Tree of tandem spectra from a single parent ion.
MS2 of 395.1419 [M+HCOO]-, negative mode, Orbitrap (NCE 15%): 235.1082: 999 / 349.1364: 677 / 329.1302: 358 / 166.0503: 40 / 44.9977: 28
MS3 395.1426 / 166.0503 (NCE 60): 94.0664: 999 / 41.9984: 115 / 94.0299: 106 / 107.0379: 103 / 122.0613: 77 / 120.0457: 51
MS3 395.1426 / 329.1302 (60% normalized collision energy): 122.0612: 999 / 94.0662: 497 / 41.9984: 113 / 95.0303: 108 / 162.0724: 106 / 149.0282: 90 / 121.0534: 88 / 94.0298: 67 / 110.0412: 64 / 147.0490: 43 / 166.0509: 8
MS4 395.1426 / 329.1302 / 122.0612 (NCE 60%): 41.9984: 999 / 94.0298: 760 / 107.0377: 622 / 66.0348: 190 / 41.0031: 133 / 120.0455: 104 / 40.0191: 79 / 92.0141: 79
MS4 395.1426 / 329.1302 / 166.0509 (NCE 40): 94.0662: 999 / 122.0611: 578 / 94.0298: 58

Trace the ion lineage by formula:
C19H21F2N2O5-, minus CH3FO2 gives C18H18FN2O3-, minus C11H10FNO2 gives C7H8NO-
1. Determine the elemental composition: C18H20F2N2O3
2. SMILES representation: c1c(C(=O)NC(CC)C(O)c2c(F)cccc2F)cc(=O)[nH]c1CC
